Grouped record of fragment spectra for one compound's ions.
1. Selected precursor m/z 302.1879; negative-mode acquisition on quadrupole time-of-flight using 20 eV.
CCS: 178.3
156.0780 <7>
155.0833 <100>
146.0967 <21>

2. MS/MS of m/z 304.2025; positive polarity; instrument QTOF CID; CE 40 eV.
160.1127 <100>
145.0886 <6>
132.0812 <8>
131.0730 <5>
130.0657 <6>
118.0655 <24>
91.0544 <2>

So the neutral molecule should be 303.1952 from 302.1879 as [M-H]-, 303.1952 from 304.2025 as [M+H]+.
Formula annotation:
C17H25N3O2
MS2 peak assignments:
from the [M+H]+ precursor, 160.1127 C11H14N+; 145.0886 C10H11N+; 132.0812 C9H10N+; 130.0657 C9H8N+; 118.0655 C8H8N+
Molecular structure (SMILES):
CCNC(=O)CNC(=O)CCN1c2ccccc2CCC1C
